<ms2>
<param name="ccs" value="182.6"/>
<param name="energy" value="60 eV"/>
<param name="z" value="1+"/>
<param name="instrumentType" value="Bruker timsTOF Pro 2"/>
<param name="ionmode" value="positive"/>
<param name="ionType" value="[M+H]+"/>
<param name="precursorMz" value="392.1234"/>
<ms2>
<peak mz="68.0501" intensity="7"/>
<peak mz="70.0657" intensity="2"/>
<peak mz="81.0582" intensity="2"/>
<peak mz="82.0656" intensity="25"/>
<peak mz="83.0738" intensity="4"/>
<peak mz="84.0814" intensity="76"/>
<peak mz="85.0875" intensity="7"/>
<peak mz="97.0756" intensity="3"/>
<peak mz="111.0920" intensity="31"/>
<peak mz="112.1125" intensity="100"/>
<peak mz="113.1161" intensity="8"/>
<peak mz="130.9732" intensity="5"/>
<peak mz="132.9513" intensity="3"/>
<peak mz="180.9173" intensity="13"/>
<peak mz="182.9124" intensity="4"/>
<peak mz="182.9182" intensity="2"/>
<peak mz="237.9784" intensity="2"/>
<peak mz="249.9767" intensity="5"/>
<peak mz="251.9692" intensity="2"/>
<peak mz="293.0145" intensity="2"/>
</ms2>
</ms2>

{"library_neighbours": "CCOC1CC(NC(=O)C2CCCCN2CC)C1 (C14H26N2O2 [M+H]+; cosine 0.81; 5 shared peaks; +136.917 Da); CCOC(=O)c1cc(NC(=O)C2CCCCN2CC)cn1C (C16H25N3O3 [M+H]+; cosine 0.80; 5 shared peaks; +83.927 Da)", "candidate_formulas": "C16H26ClN3O2S2 (+1.6 ppm), C21H20ClF2NO2 (+2.7 ppm), C9H23ClFN9OS2 (+5.5 ppm), C14H25ClF2NO5P (+8.8 ppm), C20H18N5O2P (-9.4 ppm); 142 CHNOPSFCl formulas within 10 ppm", "formula": "C16H26ClN3O2S2", "fragments": "180.9173 C4H2ClO2S2+; 112.1125 C7H14N+; 111.0920 C6H11N2+; 84.0814 C5H10N+; 82.0656 C5H8N+", "groups": "tertiary amine, sulfonamide, pyrrolidine, thiophene, aryl chloride", "smiles": "CN1CCCC1CCN1CCCN(S(=O)(=O)c2ccc(Cl)s2)CC1", "name": "1-[(5-chlorothiophen-2-yl)sulfonyl]-4-[2-(1-methylpyrrolidin-2-yl)ethyl]-1,4-diazepane"}
